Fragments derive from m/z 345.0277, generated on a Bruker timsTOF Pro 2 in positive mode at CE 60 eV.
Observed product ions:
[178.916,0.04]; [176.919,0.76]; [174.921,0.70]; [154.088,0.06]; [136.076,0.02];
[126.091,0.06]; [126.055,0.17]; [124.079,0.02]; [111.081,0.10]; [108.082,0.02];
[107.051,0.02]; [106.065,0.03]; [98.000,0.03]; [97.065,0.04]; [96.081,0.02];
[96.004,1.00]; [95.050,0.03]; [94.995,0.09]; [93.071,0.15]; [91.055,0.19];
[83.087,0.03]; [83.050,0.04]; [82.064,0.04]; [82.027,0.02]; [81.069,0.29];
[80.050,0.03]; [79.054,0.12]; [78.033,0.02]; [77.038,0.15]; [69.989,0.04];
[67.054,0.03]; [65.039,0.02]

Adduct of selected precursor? [M+H]+
Peak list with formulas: 174.921 C5H4BrS+; 126.055 C6H8NO2+; 96.004 C5H4S+; 91.055 C7H7+; 81.069 C6H9+
Ion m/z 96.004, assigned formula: C5H4S+
Based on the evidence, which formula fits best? C13H17BrN2O2S
Equivalents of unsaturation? 6
Structure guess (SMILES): O=C(NCc1ccc(Br)s1)N1CCC2(CCOC2)C1
